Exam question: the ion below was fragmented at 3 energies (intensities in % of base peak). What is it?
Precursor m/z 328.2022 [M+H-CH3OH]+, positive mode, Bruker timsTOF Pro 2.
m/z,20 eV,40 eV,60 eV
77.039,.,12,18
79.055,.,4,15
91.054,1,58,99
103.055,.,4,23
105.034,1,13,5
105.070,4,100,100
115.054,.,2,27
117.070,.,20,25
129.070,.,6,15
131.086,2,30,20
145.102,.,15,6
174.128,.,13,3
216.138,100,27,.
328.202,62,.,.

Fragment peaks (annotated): 105.070 C8H9+; 105.034 C7H5O+; 91.054 C7H7+; 79.055 C6H7+; 77.039 C6H5+
Formula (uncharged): C20H29N3O3
Structure, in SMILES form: COCC(=O)Nc1cccc(CNC(=O)N2CC3CCCCCCC32)c1
Common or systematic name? N-{[3-(2-methoxyacetamido)phenyl]methyl}-9-azabicyclo[6.2.0]decane-9-carboxamide
